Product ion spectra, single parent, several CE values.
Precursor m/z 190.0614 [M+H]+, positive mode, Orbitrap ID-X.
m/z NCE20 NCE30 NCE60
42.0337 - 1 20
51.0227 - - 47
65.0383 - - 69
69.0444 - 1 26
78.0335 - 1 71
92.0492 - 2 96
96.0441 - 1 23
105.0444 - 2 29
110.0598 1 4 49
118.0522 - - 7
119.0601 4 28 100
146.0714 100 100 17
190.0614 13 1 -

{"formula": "C9H7N3O2", "smiles": "O=C(O)c1ccc(-n2ccnc2)cn1"}
